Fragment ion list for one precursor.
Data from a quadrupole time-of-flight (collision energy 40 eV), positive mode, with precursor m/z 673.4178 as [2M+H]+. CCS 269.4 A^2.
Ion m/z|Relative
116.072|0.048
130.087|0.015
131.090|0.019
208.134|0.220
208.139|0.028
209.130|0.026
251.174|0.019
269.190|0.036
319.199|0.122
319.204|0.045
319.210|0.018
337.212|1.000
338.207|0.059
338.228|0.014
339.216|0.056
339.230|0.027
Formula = C18H28N2O4
Smiles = O=C(NC1CCC2(CC1)CN(C(=O)C1CC1)CCO2)C1CCCO1
